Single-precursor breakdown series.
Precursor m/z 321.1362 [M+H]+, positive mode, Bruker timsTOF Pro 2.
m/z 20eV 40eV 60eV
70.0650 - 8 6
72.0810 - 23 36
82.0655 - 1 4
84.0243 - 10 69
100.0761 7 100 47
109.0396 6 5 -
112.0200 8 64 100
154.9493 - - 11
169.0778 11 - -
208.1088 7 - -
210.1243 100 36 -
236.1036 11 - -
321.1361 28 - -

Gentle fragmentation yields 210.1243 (C10H16N3O2+) as the main ion, while stronger fragmentation makes 112.0200 (C5H3FNO+) the main ion.
1. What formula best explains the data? C15H17FN4O3
2. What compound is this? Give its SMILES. c1c(F)c[nH]c1C(=O)N1CC(C)OC(c2nc(C3CC3)no2)C1
